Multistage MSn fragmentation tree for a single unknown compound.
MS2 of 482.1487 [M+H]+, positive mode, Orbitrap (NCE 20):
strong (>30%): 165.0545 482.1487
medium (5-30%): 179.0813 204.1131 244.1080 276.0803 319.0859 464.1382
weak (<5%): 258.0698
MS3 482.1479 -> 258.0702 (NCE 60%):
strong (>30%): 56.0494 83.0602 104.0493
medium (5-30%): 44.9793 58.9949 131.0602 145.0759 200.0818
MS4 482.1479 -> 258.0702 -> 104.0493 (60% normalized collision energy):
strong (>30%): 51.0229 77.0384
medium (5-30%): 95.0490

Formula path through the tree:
C23H24N5O5S+ -(C10H12N2O4)-> C13H12N3OS+
Question: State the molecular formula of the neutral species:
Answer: C23H23N5O5S
Question: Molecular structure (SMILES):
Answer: COc1ccc(-c2nnc(SCC(=O)Nc3c(C)n(C)n(-c4ccccc4)c3=O)o2)cc1OC
